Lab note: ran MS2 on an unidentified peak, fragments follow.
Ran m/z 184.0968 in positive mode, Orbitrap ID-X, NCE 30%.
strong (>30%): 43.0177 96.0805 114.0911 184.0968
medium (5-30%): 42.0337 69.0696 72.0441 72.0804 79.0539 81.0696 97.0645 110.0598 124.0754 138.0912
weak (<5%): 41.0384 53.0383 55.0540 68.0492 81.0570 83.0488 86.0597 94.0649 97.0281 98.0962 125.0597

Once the [M+H]+ adduct is accounted for, M = 184.0968 - 1.0073 = 183.0895 Da.
Got 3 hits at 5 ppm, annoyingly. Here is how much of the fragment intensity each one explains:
C9H13NO3 -0.1 ppm, 100%
C7H15F2NS +1.1 ppm, 13%
C4H14ClN5O +4.6 ppm, 7%
Result: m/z 43.0177 explained (C2H3O+, C9H13NO3); not explained (C7H15F2NS).
Highest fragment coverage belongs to C9H13NO3, which deviates by -0.1 ppm and has RDBE 4.
Top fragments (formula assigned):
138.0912 C8H12NO+, loss of formic acid (or H2O + CO) (CH2O2)
124.0754 C7H10NO+, loss of C2H4O2
110.0598 C6H8NO+, loss of C3H6O2 (methyl acetate or propionic acid)
96.0805 C6H10N+, loss of C3H4O3
81.0570 C5H7N+, loss of C4H7O3
55.0540 C4H7+, loss of C5H7NO3
43.0177 C2H3O+, loss of C7H11NO2
Pieces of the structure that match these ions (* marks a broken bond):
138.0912 *C(CC)c1c(C)noc1C
110.0598 *C(*)c1c(C)noc1C
Here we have 2-(dimethyl-1,2-oxazol-4-yl)butanoic acid, C9H13NO3, whose SMILES is CCC(C(=O)O)c1c(C)noc1C.
